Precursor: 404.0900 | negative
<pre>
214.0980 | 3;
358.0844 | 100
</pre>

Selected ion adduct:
[M+HCOO]-
What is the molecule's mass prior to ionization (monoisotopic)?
359.0915
Which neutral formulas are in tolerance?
C15H16F3N3O2S (+0.7 ppm), C14H18ClF4NO3 (+1.8 ppm), C11H23FN3O3PS2 (+4.3 ppm), C14H21ClF3NO2S (-4.4 ppm); 56 CHNOPSFCl formulas within 5 ppm
From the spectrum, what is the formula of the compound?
C15H16F3N3O2S
Q: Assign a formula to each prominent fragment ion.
358.0844 C15H15F3N3O2S-, 214.0980 C12H12N3O-
Can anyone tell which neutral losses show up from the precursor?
CH2O2 (formic acid from the adduct) to 358.0844
Groups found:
amide; thioether; benzene ring; trifluoromethyl
Structure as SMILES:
CSCC(C)(C)C(=O)Nc1ccc(-c2noc(C(F)(F)F)n2)cc1
Which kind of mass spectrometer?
Orbitrap ID-X
Which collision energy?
15% (normalized)
